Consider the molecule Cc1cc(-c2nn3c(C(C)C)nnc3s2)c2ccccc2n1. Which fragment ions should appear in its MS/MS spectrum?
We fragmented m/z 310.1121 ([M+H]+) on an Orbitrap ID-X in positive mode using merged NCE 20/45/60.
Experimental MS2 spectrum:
- 142.0651 | 68 "C10H8N+"
- 169.0761 | 130
- 182.0715 | 98
- 186.0373 | 63
- 187.0450 | 342
- 198.0247 | 222
- 310.1119 | 1000 "C16H16N5S+"
